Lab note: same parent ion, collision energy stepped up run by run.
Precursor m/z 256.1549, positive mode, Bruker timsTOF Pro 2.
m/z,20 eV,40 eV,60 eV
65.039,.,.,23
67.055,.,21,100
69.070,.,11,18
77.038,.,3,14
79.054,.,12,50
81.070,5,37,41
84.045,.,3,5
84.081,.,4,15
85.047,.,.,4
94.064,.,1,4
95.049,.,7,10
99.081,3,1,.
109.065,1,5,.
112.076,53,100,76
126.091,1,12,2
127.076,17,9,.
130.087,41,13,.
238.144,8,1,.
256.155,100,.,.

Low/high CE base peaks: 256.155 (C13H22NO4+) / 67.055 (C5H7+).
Question: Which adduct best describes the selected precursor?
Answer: [M+H]+
Question: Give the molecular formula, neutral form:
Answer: C13H21NO4
Question: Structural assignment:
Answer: N(C(=O)C1CCOC(C)C1)C1CCC(C(=O)O)C1
